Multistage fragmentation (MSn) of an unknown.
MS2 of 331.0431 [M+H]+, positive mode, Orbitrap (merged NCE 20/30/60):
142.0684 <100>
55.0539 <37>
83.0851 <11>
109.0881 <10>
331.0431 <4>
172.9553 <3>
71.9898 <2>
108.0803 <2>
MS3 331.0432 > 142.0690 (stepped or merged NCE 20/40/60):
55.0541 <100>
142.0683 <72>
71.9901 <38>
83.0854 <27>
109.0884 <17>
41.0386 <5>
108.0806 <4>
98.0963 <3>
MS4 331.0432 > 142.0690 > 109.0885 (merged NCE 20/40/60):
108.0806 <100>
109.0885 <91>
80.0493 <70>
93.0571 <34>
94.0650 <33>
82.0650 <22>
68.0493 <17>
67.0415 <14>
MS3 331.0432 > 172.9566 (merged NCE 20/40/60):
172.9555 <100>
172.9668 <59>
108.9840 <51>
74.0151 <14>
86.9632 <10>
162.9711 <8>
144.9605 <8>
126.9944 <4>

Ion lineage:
C14H17Cl2N2OS+ -(C7H5Cl2NO)-> C7H12NS+ -(HS)-> C7H11N+
Neutral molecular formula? C14H16Cl2N2OS
Give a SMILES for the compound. O=C(NC(=S)N1CCCCCC1)c1ccc(Cl)cc1Cl
